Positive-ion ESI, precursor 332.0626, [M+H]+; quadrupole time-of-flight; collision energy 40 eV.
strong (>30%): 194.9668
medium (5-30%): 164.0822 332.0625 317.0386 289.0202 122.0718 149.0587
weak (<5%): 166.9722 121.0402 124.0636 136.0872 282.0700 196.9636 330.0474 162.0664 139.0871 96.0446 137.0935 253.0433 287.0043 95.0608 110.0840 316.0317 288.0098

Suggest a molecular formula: C16H14ClN3OS. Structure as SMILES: CN(C)c1ccc(NC(=O)c2sc3ccccc3c2Cl)cn1. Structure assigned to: 3-chloro-N-[6-(dimethylamino)pyridin-3-yl]-1-benzothiophene-2-carboxamide.
